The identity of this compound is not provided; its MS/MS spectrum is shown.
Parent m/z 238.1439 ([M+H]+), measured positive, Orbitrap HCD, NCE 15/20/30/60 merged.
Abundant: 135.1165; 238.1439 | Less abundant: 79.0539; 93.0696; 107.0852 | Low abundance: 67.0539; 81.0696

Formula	C13H19NO3
Smiles	C(=O)(NCC(=O)O)C12CC3CC(CC(C3)C1)C2
